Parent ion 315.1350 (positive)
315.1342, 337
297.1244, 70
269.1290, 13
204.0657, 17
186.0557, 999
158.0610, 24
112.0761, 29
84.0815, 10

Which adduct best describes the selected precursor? [M+H]+
Write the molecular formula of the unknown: C17H18N2O4
Observed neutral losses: H2O (water) to 297.1244
2D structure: Cc1ccc(-c2ocnc2C(=O)N2CCCC(C(=O)O)C2)cc1
Compound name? 1-[5-(4-methylphenyl)-1,3-oxazole-4-carbonyl]piperidine-3-carboxylic acid
Instrument: Bruker timsTOF Pro 2
Which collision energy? 20 eV
CCS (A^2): 168.1
